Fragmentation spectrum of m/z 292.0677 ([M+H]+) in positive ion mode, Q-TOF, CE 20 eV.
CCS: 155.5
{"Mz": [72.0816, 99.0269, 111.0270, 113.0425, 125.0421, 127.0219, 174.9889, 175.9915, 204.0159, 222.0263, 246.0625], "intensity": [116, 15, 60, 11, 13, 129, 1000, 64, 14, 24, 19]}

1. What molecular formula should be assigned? C11H17NO4S2
2. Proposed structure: Cc1cc(C)c(S(=O)(=O)N(CC(=O)O)C(C)C)s1
